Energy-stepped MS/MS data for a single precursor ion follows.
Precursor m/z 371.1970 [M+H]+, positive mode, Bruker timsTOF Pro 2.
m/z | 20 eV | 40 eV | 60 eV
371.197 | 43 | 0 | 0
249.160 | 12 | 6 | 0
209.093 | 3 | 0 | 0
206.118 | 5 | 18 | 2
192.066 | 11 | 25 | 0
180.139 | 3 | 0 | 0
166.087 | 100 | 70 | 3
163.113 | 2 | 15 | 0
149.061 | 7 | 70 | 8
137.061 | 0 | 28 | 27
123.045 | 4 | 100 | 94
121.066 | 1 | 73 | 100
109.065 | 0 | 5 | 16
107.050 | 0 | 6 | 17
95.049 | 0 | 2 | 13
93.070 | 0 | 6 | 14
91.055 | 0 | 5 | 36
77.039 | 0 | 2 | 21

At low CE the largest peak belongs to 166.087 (C9H12NO2+); by high CE, 121.066 (C8H9O+) is largest.
FRAGMENTS	249.160 C14H21N2O2+; 206.118 C12H16NO2+; 192.066 C10H10NO3+; 166.087 C9H12NO2+; 163.113 C11H15O+; 149.061 C9H9O2+; 137.061 C8H9O2+; 123.045 C7H7O2+
FORMULA	C21H26N2O4
SMILES	COc1cccc(C(C)(C)CNC(=O)N2CCOc3cc(O)ccc3C2)c1
